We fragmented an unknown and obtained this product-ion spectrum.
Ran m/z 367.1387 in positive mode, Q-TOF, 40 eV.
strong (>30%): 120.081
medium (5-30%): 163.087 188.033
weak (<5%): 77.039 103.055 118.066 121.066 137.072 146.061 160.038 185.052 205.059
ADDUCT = [M+H]+
FORMULA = C17H17F3N4O2
SMILES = Cc1nc(C(F)(F)F)ccc1C(=O)NC(C)c1ccc(NC(N)=O)cc1
